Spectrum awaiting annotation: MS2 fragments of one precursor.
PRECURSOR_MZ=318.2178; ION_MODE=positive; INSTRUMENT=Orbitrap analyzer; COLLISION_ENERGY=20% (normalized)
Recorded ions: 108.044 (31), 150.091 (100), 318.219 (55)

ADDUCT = [M+H]+
FORMULA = C18H27N3O2
NAME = N-{1-[(6-PROPOXYPYRIDIN-3-YL)METHYL]PYRROLIDIN-3-YL}CYCLOBUTANECARBOXAMIDE
SMILES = CCCOc1ccc(CN2CCC(NC(=O)C3CCC3)C2)cn1
